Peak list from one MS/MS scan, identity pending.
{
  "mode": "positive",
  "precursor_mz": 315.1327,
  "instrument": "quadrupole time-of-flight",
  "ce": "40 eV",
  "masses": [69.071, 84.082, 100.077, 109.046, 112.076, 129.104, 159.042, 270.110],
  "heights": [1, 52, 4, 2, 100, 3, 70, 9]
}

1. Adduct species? [M+H]+
2. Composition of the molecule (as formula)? C15H17F3N2O2
3. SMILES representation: NC(=O)C1CCCN(C(=O)Cc2cccc(C(F)(F)F)c2)C1
